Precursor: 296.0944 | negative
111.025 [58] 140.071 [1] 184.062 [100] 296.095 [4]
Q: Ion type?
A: [M-H]-
Q: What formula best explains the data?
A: C14H16FNO5
Q: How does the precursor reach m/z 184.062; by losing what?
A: C6H5FO
Q: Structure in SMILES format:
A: O=C(O)C1CN(C(=O)CCOc2ccccc2F)CCO1
Q: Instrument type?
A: Bruker timsTOF Pro 2
Q: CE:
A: 20 eV
Q: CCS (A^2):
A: 165.6
